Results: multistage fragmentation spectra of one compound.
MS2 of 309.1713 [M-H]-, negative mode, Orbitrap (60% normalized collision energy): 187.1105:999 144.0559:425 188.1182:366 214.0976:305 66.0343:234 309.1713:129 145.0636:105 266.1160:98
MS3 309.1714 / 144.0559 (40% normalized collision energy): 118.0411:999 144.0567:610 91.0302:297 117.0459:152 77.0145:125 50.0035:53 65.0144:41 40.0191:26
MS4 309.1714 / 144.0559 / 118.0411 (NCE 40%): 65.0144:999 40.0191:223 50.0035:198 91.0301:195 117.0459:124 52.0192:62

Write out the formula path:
C18H21N4O-, minus C10H15NO gives C8H6N3-, minus C2H2 gives C6H4N3-
- Provide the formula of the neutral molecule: C18H22N4O
- What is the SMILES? CC(C)Cc1nc2ccc(NC(=O)C(C)n3cccc3)cc2[nH]1
